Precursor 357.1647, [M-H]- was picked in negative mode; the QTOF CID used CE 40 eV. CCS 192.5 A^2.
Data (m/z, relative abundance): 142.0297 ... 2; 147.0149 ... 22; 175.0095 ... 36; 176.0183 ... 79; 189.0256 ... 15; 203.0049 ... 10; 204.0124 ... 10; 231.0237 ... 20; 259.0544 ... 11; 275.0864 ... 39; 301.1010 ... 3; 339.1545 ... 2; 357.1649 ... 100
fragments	275.0864 C14H15N2O2S-; 176.0183 C9H6NOS-; 175.0095 C9H5NOS-
formula	C20H26N2O2S
smiles	CC(C)CN(C(=O)c1ccc(-c2cccs2)[nH]c1=O)C1CCCCC1
